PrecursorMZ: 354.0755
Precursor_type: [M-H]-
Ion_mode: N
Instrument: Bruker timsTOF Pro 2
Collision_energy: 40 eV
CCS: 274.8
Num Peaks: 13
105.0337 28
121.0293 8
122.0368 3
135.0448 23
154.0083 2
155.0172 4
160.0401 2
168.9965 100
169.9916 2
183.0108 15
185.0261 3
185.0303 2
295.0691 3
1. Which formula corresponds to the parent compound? C14H17N3O6S
2. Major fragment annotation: 183.0108 C8H7O3S-; 168.9965 C7H5O3S-; 155.0172 C7H7O2S-; 135.0448 C8H7O2-; 121.0293 C7H5O2-; 105.0337 C7H5O-
3. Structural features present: carboxylic acid; methoxy; sulfonamide; benzene ring; pyrazole
4. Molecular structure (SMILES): O(C)c1ccc(S(=O)(=O)Nc2cn(C)nc2OC)cc1CC(=O)O
